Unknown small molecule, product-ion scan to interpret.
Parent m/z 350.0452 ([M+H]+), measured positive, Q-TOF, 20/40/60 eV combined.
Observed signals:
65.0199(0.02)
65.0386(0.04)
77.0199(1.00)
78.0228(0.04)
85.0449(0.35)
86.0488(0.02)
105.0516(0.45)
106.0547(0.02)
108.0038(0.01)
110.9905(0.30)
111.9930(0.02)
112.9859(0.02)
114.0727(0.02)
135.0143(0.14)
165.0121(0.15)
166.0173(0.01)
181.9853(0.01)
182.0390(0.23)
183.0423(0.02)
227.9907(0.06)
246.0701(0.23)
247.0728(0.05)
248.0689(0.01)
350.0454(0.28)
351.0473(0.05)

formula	C12H13F2N3O3S2
smiles	CC1(CS(=O)(=O)NCc2noc(-c3cccs3)n2)CC1(F)F
